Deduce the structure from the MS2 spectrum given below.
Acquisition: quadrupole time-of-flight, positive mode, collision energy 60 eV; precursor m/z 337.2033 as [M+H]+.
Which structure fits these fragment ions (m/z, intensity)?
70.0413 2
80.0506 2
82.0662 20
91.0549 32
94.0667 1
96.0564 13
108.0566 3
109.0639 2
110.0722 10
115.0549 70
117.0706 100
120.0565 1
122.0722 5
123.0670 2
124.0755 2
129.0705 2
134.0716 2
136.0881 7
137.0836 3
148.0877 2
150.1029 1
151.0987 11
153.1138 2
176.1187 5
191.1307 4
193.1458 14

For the [M+H]+ case the neutral comes to 337.2033 - 1.0073 = 336.1960 Da.
Formula: C20H24N4O, +3.0 ppm, RDBE 11 (one of 24 candidates at 10 ppm).
Working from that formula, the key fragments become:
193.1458 C10H17N4+, loss of C10H8O
151.0987 C7H11N4+, loss of C13H14O
117.0706 C9H9+, loss of C11H16N4O
115.0549 C9H7+, loss of C11H18N4O
96.0564 C4H6N3+, loss of C16H19NO
91.0549 C7H7+, loss of C13H18N4O; benzyl/tropylium
82.0662 C5H8N+, loss of C15H17N3O
Each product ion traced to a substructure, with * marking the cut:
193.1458 *N1CCC(c2nncn2C2CC2)CC1
151.0987 *N1CCC(c2nncn2*)CC1
117.0706 *C1Cc2ccccc2C1
115.0549 *C1Cc2ccccc2C1
The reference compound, O=C(C1Cc2ccccc2C1)N1CCC(c2nncn2C2CC2)CC1, has the formula C20H24N4O.
